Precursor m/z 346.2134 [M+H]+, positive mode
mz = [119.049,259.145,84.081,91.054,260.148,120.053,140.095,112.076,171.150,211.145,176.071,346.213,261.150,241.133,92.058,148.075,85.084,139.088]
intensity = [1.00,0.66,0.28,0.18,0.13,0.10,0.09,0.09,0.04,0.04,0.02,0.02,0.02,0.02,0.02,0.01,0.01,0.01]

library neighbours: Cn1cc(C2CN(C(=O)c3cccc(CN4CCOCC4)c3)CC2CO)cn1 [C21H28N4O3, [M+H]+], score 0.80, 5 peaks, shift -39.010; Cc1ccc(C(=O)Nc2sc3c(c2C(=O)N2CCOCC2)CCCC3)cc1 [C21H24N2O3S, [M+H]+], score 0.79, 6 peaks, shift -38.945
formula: C19H27N3O3
rdbe: 8
smiles: Cc1ccccc1C(=O)NCC(=O)N1CCCC1CN1CCOCC1
name: 2-methyl-N-(2-{2-[(morpholin-4-yl)methyl]pyrrolidin-1-yl}-2-oxoethyl)benzamide
instrument: Bruker timsTOF Pro 2
collision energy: 40 eV
ccs: 177.8
